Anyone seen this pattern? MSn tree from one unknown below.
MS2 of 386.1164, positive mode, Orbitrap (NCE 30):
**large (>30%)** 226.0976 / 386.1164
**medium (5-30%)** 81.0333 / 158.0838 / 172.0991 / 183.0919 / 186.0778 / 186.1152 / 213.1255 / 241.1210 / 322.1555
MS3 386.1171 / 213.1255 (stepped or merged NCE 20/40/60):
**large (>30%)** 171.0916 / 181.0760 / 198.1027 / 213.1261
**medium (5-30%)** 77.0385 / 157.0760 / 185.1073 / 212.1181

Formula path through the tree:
C19H20N3O4S+, minus C6H5O4S gives C13H15N3+
{"adduct": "[M+H]+", "formula": "C19H19N3O4S", "smiles": "Cn1nc(-c2ccccc2)cc1C(=O)N1CC(S(=O)(=O)Cc2ccco2)C1"}
